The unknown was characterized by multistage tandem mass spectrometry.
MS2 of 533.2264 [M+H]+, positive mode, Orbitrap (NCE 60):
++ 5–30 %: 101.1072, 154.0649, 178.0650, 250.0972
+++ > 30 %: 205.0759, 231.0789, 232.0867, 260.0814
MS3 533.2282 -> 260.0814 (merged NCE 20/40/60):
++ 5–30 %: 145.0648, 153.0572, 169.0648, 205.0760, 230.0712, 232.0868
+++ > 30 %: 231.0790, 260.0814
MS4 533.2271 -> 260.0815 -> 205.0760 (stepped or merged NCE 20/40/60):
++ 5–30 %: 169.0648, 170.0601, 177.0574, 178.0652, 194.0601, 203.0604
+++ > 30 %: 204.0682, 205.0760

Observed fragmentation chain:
C29H28F3N6O+ -(C13H18F3N3)-> C16H10N3O+ -(C2HNO)-> C14H9N2+
1. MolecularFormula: C29H27F3N6O
2. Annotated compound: Ponatinib
3. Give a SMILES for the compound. Cc1ccc(C(=O)Nc2ccc(CN3CCN(C)CC3)c(C(F)(F)F)c2)cc1C#Cc1cnc2cccnn12
